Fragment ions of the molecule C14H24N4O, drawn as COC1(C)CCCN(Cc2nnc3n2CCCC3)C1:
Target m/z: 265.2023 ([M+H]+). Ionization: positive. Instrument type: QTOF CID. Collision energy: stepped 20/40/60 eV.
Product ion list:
Intense (30-100%): 110.0967 [C7H12N+], 142.1232 [C8H16NO+] | Moderate (5-30%): 84.0806 [C5H10N+], 112.1124 [C7H14N+], 233.1767 [C13H21N4+], 265.2028 [C14H25N4O+] | Faint (0-5%): 98.0966 [C6H12N+], 136.0872 [C7H10N3+]
